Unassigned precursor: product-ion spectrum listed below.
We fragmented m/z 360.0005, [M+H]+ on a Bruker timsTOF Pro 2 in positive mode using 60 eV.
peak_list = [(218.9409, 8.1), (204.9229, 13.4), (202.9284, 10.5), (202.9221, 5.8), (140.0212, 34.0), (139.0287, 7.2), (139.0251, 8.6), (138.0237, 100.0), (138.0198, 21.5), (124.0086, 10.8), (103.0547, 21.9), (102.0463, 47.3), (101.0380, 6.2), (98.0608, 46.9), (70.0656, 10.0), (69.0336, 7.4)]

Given [M+H]+, one obtains M = 360.0005 - 1.0073 = 358.9932 Da.
Elemental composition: C14H15BrClNO3, +2.3 ppm, RDBE 7.
The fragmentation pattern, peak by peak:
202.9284 C7H5BrCl+, loss of C7H11NO3
138.0237 C8H7Cl+, loss of C6H9BrNO3
124.0086 C7H5Cl+, loss of C7H11BrNO3
103.0547 C8H7+, loss of C6H9BrClNO3
102.0463 C8H6+, loss of C6H10BrClNO3
101.0380 C8H5+, loss of C6H11BrClNO3
98.0608 C5H8NO+, loss of C9H8BrClO2
70.0656 C4H8N+, loss of C10H8BrClO3; pyrrolinium (proline/pyrrolidine immonium)
69.0336 C4H5O+, loss of C10H11BrClNO2
Structural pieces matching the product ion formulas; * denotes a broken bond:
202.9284 *Cc1cc(Cl)ccc1Br
138.0237 *CCc1cc(Cl)ccc1*
124.0086 *Cc1cc(Cl)ccc1*
70.0656 *C1CCN(*)C1
What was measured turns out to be O=C(O)C1CCN(C(=O)CCc2cc(Cl)ccc2Br)C1, i.e. C14H15BrClNO3.
